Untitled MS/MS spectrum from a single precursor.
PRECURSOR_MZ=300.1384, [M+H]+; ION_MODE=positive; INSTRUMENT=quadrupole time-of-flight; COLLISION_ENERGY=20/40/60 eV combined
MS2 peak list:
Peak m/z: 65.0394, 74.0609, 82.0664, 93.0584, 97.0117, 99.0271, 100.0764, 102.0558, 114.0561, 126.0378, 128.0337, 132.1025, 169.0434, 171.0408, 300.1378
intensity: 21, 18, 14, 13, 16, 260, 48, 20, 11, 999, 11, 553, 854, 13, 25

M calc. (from [M+H]+): 300.1384 - 1.0073 = 299.1311 Da
30 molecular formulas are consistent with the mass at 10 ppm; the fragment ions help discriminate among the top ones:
C13H21N3O3S +2.5 ppm, 99%
C11H18FN7S -5.7 ppm, 77%
C10H19F2N3O5 +6.2 ppm, 54%
Checked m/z 132.1025 again - fits C6H14NO2+ under C13H21N3O3S, nothing fits under C11H18FN7S.
Fragment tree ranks C13H21N3O3S first (+2.5 ppm, RDBE 5).
Main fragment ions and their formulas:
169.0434 C7H9N2OS+, loss of C6H13NO2
132.1025 C6H14NO2+, loss of C7H8N2OS
126.0378 C6H8NS+, loss of C7H14N2O3
100.0764 C5H10NO+, loss of C8H12N2O2S; methylene-morpholinium
Likely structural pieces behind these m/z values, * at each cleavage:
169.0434 *C(=O)NCc1ncc(CC)s1
132.1025 *N1CCOC(COC)C1
126.0378 *Cc1ncc(CC)s1
100.0764 *CC1CN(*)CCO1
Match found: C13H21N3O3S / CCc1cnc(CNC(=O)N2CCOC(COC)C2)s1
